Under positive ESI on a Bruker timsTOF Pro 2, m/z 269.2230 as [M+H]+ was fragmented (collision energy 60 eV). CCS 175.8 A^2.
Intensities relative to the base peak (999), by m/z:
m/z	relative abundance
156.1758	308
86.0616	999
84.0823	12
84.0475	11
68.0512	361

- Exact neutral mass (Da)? 268.2151
- Which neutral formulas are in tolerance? C15H28N2O2 (+2.4 ppm), C8H25FN8O (+8.2 ppm)
- Elemental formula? C15H28N2O2
- Which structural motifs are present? amide; alcohol; secondary amine; piperidine; pyrrolidine
- Give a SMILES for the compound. CC(C)CCC1CCN(C(=O)C2CC(O)CN2)CC1
- Compound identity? 5-[4-(3-methylbutyl)piperidine-1-carbonyl]pyrrolidin-3-ol
